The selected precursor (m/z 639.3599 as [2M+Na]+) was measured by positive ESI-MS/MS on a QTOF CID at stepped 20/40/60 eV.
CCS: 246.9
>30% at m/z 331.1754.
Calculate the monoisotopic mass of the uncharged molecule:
308.1848
Predicted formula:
C15H24N4O3
